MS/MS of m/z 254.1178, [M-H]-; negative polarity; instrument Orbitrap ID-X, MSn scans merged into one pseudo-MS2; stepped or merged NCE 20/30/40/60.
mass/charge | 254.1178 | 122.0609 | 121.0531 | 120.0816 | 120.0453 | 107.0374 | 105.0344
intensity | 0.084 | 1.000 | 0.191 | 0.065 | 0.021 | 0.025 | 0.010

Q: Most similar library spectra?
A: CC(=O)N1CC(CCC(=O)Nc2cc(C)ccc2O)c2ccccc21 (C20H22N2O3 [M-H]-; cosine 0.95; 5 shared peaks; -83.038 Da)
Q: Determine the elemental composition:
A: C16H17NO2
Q: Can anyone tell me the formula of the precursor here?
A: C16H16NO2-
Q: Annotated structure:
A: Cc1ccc(O)c(NC(=O)CCc2ccccc2)c1
Q: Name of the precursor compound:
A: N-(2-hydroxy-5-methylphenyl)-3-phenylpropanamide
